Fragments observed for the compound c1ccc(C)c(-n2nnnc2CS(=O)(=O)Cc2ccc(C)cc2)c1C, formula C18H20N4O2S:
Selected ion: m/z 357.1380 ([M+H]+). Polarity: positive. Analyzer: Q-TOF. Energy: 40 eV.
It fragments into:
77.039  49, 79.054  54, 103.054  37, 105.070  999, 145.076  34
159.092  41, 160.100  72
CCS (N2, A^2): 176.1
